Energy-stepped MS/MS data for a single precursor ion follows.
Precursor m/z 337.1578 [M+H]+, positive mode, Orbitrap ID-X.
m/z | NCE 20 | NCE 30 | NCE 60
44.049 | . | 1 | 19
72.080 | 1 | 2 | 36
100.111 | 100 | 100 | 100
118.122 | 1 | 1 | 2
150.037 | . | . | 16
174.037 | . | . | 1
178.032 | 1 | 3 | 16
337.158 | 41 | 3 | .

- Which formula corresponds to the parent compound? C17H24N2O3S
- Assigned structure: CCN(CC)CCOC(=O)CC1(C)Sc2ccccc2NC1=O
